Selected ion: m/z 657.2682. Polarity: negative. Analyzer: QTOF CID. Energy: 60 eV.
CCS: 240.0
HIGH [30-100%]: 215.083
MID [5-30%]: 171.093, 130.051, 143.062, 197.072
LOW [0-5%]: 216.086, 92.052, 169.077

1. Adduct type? [2M-H]-
2. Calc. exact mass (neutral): 329.1376
3. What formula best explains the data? C17H19N3O4
4. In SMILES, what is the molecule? O=C(O)C1COCCN1C(=O)CCc1cnn(-c2ccccc2)c1
